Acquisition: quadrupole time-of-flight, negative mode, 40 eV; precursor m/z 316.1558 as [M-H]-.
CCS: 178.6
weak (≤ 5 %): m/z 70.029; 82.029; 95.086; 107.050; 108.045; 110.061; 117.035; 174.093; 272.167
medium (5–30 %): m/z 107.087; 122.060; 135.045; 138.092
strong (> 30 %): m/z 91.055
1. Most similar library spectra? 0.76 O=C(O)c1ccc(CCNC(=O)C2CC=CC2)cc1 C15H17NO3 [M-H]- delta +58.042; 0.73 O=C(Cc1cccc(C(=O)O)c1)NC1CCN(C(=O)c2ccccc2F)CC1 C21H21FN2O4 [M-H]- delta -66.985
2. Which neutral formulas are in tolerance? C18H23NO4 (+1.2 ppm), C15H24FNO5 (-2.4 ppm), C13H23F4NO3 (+5.3 ppm), C12H25F2NO6 (-6.0 ppm), C8H22ClF2N9 (-7.6 ppm); 26 CHNOPSFCl formulas within 10 ppm
3. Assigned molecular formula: C18H23NO4
4. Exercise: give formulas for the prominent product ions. 138.092 C8H12NO-, 135.045 C8H7O2-, 122.060 C7H8NO-, 107.087 C8H11-, 95.086 C7H11-, 91.055 C7H7-, 70.029 C3H4NO-
5. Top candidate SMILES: O=C(O)c1ccc(CCNC(=O)C2CC2C2CCOCC2)cc1
